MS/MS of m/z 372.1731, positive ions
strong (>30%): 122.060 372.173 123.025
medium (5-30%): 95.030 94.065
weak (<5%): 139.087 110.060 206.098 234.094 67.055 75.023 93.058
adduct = [M+H]+
formula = C20H22FN3O3
groups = amide; methoxy; benzene ring; pyridine; piperidine; aryl fluoride
smiles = COc1ccc(CNC(=O)C2CCN(C(=O)c3ccc(F)cc3)CC2)cn1
name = 1-(4-fluorobenzoyl)-N-[(6-methoxypyridin-3-yl)methyl]piperidine-4-carboxamide
instrument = Bruker timsTOF Pro 2
collision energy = stepped 20/40/60 eV
ccs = 178.7
